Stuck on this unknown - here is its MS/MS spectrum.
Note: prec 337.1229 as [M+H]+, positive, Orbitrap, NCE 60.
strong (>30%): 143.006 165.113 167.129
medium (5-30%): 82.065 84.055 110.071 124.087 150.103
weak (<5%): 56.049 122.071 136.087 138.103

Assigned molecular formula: C16H18ClFN4O. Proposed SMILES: Cc1nc(C2CCN(C(=O)Cc3c(F)cccc3Cl)CC2)n[nH]1. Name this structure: 2-(2-CHLORO-6-FLUOROPHENYL)-1-[4-(5-METHYL-4H-1,2,4-TRIAZOL-3-YL)PIPERIDIN-1-YL]ETHAN-1-ONE.
